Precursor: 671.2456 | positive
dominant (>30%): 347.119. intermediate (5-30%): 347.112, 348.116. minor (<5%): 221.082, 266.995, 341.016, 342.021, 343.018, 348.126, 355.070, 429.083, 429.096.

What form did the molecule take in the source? [2M+Na]+
Write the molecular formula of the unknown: C16H18F2N2O3
Rings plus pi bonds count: 8
Which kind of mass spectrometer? Bruker timsTOF Pro 2
Energy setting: 40 eV
Collision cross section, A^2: 240.7
